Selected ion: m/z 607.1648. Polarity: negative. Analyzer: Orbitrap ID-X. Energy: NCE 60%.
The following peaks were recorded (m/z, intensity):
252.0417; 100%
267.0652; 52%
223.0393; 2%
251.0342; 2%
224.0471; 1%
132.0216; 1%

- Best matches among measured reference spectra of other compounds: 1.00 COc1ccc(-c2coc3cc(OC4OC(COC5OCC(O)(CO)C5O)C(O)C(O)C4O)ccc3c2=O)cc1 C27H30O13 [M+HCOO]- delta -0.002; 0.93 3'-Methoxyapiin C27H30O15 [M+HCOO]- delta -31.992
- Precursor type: [M+HCOO]-
- Molecular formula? C27H30O13
- Fragment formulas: 267.0652 C16H11O4-, 252.0417 C15H8O4-
- Based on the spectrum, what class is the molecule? Isoflavonoids / Isoflavonoid O-glycosides
- Natural-product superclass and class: Shikimates and Phenylpropanoids > Isoflavonoids > Isoflavones
- What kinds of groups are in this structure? alcohol, methoxy, glycoside, benzene ring
- Structure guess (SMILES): COc1ccc(-c2coc3cc(OC4OC(CO)C(O)C(O)C4OC4OCC(O)(CO)C4O)ccc3c2=O)cc1
- Compound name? Glycyroside
